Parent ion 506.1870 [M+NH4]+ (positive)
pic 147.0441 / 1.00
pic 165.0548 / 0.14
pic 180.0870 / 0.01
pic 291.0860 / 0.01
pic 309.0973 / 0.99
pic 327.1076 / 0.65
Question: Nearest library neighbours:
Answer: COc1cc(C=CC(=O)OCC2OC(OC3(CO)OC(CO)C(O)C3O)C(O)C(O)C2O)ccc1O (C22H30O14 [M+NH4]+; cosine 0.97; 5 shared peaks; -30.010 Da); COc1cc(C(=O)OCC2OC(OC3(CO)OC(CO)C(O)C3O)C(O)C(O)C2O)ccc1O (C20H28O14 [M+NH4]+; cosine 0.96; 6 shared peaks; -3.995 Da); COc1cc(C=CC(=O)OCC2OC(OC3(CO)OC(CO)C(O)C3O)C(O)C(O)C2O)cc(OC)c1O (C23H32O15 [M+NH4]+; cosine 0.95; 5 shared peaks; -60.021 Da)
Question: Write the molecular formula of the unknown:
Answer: C21H28O13
Question: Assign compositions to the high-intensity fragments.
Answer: 327.1076 C15H19O8+; 309.0973 C15H17O7+; 147.0441 C9H7O2+
Question: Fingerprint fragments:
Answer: 147.0441 = coumaroyl acylium
Question: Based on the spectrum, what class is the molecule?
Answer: Phenylpropanoids and polyketides > Cinnamic acids and derivatives > Hydroxycinnamic acids and derivatives
Question: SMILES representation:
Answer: O=C(C=Cc1ccc(O)cc1)OCC1OC(OC2(CO)OC(CO)C(O)C2O)C(O)C(O)C1O
Question: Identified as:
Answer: alpha-D-Glucopyranoside, beta-L-fructofuranosyl 6-O-[(2E)-3-(4-hydroxyphenyl)-1-oxo-2-propen-1-yl]-
Question: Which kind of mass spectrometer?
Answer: Orbitrap ID-X
Question: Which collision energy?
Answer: NCE 15
